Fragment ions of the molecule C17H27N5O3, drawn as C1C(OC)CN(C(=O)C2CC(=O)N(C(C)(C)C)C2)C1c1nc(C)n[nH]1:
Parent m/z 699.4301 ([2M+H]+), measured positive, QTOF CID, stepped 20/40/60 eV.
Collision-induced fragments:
134.0718;8.4%[C7H8N3+] 156.0665;7.4%[C7H10NO3+] 183.1240;2.6%[C8H15N4O+] 185.0925;7.6%[C8H13N2O3+] 233.1042;2.6%[C11H13N4O2+] 265.1311;13.4%[C12H17N4O3+] 294.1561;98.3%[C13H20N5O3+] 350.2182;100.0%[C17H28N5O3+]
